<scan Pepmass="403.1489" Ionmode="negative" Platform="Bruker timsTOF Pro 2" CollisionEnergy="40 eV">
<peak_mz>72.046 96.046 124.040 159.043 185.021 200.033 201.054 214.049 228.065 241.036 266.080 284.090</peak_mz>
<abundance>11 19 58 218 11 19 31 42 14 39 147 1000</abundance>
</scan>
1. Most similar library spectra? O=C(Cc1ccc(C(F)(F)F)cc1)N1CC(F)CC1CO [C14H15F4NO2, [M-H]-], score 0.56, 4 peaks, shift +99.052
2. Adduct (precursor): [M+HCOO]-
3. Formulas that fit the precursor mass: C17H21F3N2O3 (+0.8 ppm), C15H21ClF2N6 (+6.3 ppm), C19H28ClFOS (-7.4 ppm), C13H25F3N4S2 (+9.6 ppm); 72 CHNOPSFCl formulas within 10 ppm
4. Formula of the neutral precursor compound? C17H21F3N2O3
5. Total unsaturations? 7
6. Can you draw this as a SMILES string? C1CCC(O)(CC(=O)NC)CN1C(=O)c1ccc(C(F)(F)F)cc1C
